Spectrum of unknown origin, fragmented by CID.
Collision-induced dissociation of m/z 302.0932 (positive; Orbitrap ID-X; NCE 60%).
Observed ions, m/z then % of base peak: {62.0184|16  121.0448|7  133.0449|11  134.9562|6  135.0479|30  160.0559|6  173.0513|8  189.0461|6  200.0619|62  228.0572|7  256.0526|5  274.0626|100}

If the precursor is [M+H]+, then M = 302.0932 - 1.0073 = 301.0859 Da.
Exam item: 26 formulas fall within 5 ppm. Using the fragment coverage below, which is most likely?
C8H20N3O5PS -0.7 ppm, 89%
C15H12FN3O3 -1.1 ppm, 92%
C9H20ClN3O4S -1.3 ppm, 89%
Preferred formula C15H12FN3O3 -- -1.1 ppm, RDBE 11, strongest fragment support.
Working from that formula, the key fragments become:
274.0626 C13H9FN3O3+, loss of ethylene (C2H4)
256.0526 C13H7FN3O2+, loss of ethanol (C2H6O)
228.0572 C12H7FN3O+, loss of C3H6O2 (methyl acetate or propionic acid)
200.0619 C11H7FN3+, loss of C4H6O3
Give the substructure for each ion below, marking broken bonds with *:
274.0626 *OC(=O)c1cn2cc(-c3ccc(F)cc3)[nH]c(=O)c2n1
256.0526 *C(=O)c1cn2cc(-c3ccc(F)cc3)[nH]c(=O)c2n1
228.0572 *c1cn2cc(-c3ccc(F)cc3)[nH]c(=O)c2n1
Assigned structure CCOC(=O)c1cn2cc(-c3ccc(F)cc3)[nH]c(=O)c2n1; molecular formula C15H12FN3O3.
